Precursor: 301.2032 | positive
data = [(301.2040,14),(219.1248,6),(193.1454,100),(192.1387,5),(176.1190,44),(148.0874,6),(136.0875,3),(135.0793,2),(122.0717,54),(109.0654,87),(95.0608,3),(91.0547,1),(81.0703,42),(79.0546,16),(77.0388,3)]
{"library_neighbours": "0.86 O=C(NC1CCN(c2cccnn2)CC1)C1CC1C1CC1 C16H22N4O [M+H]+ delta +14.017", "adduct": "[M+H]+", "neutral_mass": "300.1950", "candidate_formulas": "C14H25FN4O2 (-0.8 ppm), C17H24N4O (+3.0 ppm), C16H29ClN2O (-3.1 ppm), C11H26F2N4O3 (-4.6 ppm), C12H24F4N4 (+7.4 ppm); 11 CHNOPSFCl formulas within 10 ppm", "formula": "C17H24N4O", "groups": "amide; piperidine; pyrimidine", "smiles": "Cc1cc(N2CCC(NC(=O)C3C4CCCC43)CC2)ncn1", "instrument": "Bruker timsTOF Pro 2", "collision_energy": "40 eV", "ccs": "183.2"}
